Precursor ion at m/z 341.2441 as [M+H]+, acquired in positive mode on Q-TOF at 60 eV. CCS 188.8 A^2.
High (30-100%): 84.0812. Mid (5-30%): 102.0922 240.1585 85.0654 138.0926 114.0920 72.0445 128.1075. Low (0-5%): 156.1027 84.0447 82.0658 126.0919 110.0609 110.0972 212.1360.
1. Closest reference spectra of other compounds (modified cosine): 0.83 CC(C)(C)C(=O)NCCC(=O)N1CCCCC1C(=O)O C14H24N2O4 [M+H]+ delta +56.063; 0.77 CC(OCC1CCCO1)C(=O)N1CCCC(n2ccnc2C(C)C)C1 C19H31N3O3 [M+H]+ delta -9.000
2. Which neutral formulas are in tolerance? C18H32N2O4 (+1.8 ppm), C17H35F2O2P (+7.5 ppm), C16H31F3N2O2 (+9.0 ppm); 18 CHNOPSFCl formulas within 10 ppm
3. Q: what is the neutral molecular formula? C18H32N2O4
4. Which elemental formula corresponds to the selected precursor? C18H33N2O4+
5. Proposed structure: CC(C)(C)C(=O)NCCC(=O)N1CCC(OCC2CCCO2)CC1
6. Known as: 2,2-dimethyl-N-(3-oxo-3-{4-[(oxolan-2-yl)methoxy]piperidin-1-yl}propyl)propanamide
